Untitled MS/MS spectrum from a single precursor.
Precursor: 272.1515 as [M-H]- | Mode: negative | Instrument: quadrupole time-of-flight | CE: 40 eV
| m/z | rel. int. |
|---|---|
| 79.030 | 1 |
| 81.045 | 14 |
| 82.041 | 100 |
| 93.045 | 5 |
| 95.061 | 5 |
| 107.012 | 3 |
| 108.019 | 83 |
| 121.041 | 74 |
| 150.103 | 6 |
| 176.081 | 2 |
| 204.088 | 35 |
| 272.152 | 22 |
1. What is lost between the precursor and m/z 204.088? C5H8
2. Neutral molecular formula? C14H19N5O
3. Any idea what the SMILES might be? Cc1cnn(CC(=O)Nc2ccnn2C2CCCC2)c1
